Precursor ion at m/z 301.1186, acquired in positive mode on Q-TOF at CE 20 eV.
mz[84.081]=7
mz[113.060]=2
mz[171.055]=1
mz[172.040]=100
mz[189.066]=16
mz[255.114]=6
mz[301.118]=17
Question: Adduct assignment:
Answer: [M+H]+
Question: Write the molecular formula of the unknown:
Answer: C16H16N2O4
Question: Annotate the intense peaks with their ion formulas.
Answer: 255.114 C15H15N2O2+; 189.066 C10H9N2O2+; 172.040 C10H6NO2+; 84.081 C5H10N+
Question: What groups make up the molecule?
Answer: carboxylic acid; amide; benzene ring
Question: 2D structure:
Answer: CC(NC(=O)c1ccc(-c2cnco2)cc1)(C(=O)O)C1CC1
